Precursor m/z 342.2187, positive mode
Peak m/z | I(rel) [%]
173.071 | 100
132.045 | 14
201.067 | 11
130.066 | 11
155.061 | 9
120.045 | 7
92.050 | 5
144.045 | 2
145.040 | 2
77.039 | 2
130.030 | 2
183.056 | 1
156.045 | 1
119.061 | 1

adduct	[M+H]+
formula	C20H27N3O2
precursor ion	C20H28N3O2+
smiles	C1CCCCCC(N(C)C(=O)CCc2nc3ccccc3c(=O)[nH]2)C1
name	N-cyclooctyl-N-methyl-3-(4-oxo-3,4-dihydroquinazolin-2-yl)propanamide
instrument	Bruker timsTOF Pro 2
collision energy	60 eV
ccs	189.2
